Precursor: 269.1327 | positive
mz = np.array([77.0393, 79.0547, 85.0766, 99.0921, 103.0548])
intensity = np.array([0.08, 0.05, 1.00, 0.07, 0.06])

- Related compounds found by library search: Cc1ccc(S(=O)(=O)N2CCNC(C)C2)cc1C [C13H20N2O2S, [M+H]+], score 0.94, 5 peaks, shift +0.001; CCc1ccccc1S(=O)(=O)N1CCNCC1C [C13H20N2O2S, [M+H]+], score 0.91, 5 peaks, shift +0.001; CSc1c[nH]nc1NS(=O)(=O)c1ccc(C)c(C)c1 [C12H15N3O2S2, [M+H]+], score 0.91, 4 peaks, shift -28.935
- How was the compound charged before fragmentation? [M+H]+
- What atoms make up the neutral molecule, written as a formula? C13H20N2O2S
- Formula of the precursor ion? C13H21N2O2S+
- For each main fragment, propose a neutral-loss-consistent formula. 103.0548 C8H7+; 99.0921 C5H11N2+; 85.0766 C4H9N2+; 79.0547 C6H7+; 77.0393 C6H5+
- Are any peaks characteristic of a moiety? 77.0393 = phenyl
- Unsaturation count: 5
- Translate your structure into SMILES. c1cc(CC)ccc1S(=O)(=O)N1CCNC(C)C1
- Which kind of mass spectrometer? Bruker timsTOF Pro 2
- Which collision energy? 60 eV
- CCS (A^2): 163.0
